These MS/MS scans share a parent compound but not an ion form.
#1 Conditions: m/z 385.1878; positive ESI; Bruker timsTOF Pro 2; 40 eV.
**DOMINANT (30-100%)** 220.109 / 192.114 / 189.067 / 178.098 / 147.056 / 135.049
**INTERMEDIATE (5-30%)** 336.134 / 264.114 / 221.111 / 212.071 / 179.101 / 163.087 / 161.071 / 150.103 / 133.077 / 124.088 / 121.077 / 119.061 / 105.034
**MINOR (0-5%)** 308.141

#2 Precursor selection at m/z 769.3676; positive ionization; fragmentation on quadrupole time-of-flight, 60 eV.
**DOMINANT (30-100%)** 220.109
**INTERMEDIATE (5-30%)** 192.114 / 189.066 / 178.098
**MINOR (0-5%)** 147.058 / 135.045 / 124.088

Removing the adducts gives 384.1805 from 385.1878 as [M+H]+, 384.1802 from 769.3676 as [2M+H]+.
What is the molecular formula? C20H24N4O4. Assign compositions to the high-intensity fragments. from the [M+H]+ precursor, 220.109 C11H14N3O2+, 192.114 C10H14N3O+, 189.067 C10H9N2O2+, 178.098 C9H12N3O+, 147.056 C8H7N2O+. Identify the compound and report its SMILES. CN(Cc1ccc(C(=O)O)cc1)C(=O)C1CCC(=O)N(C)C1c1cnn(C)c1.
